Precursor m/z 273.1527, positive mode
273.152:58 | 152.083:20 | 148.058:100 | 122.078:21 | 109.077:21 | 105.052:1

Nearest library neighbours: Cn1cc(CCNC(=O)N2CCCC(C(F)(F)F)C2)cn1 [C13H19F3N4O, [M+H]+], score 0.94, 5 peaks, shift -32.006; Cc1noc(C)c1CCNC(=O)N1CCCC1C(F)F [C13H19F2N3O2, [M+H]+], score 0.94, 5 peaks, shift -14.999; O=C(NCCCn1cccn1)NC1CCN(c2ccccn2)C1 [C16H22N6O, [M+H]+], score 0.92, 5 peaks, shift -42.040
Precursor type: [M+H]+
Based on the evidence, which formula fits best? C12H18F2N4O
Parent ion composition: C12H19F2N4O+
Can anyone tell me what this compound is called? (2S)-2-(difluoromethyl)-N-[2-(1-methyl-1H-pyrazol-4-yl)ethyl]pyrrolidine-1-carboxamide
What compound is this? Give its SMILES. C(Cc1cnn(C)c1)NC(=O)N1CCCC1C(F)F
MS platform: Bruker timsTOF Pro 2
CE: 20 eV
Collision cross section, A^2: 155.4
